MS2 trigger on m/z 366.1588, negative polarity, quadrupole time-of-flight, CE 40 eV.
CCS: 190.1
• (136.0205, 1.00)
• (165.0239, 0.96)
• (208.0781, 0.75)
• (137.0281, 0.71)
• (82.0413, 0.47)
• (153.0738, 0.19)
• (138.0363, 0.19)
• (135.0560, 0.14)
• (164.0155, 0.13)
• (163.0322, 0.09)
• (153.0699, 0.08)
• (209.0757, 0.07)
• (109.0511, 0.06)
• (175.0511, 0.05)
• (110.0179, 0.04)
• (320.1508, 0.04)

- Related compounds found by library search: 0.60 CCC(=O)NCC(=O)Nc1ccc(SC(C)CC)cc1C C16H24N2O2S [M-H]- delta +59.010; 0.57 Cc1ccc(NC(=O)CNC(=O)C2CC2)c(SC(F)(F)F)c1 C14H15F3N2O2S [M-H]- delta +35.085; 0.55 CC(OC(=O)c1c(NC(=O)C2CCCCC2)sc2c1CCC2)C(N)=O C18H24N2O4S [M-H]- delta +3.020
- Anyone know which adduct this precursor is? [M+HCOO]-
- Elemental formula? C15H20FN5O2
- Proposed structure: CC(C)Oc1ccc(CNC(=O)NCc2ncnn2C)cc1F
